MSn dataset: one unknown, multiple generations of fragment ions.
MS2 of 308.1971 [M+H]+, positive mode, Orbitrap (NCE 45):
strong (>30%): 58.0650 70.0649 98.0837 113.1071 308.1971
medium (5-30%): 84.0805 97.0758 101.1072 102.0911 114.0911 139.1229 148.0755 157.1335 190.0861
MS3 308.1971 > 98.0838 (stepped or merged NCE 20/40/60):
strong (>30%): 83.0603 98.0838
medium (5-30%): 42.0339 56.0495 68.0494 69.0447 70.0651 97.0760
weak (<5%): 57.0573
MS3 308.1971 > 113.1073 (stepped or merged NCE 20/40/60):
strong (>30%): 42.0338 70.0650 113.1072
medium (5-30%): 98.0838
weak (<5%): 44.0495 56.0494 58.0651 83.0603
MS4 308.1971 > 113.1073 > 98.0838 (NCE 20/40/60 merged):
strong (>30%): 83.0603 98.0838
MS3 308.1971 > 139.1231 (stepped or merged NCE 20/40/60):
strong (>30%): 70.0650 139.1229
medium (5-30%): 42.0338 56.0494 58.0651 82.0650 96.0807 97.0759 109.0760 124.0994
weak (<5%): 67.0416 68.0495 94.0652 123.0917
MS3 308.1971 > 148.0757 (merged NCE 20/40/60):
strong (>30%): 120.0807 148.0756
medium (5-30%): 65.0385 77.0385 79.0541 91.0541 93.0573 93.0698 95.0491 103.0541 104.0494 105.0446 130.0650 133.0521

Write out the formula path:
C16H26N3O3+ -(C11H16NO3)-> C5H10N2+
C16H26N3O3+ -(C10H13NO3)-> C6H13N2+ -(CH3)-> C5H10N2+
C16H26N3O3+ -(C8H11NO3)-> C8H15N2+
C16H26N3O3+ -(C7H16N2O2)-> C9H10NO+
1. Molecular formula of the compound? C16H25N3O3
2. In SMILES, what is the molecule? CC(=O)Nc1ccc(OCC(O)CN2CCN(C)CC2)cc1
